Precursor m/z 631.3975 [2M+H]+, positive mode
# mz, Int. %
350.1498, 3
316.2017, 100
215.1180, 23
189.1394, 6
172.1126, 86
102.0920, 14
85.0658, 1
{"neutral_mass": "315.1947", "formula": "C18H25N3O2", "smiles": "Cc1ccc2c(CCNC(=O)NC3CCOCC3)cn(C)c2c1", "instrument": "Bruker timsTOF Pro 2", "collision_energy": "20/40/60 eV combined", "ccs": "254.6"}
